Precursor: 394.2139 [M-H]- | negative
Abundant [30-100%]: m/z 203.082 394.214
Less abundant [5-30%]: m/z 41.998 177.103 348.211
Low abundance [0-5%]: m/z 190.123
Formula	C23H29N3O3
Precursor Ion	C23H28N3O3-
Smiles	CC(NC(=O)C(c1ccccc1)N1CCC(O)CC1)C(=O)NCc1ccccc1
Instrument	Orbitrap ID-X
Collision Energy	stepped or merged NCE 20/30/60
